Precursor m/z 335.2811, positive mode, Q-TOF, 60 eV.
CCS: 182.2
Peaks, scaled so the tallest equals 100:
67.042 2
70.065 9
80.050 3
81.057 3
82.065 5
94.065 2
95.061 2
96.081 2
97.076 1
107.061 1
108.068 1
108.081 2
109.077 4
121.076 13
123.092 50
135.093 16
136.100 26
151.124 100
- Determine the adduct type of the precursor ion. [M+H]+
- Which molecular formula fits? C19H34N4O
- Structure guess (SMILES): CCc1nn(C)c(CC)c1CN1CCCC(CC(C)(C)C(N)=O)C1
- Substance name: 3-{1-[(3,5-diethyl-1-methyl-1H-pyrazol-4-yl)methyl]piperidin-3-yl}-2,2-dimethylpropanamide
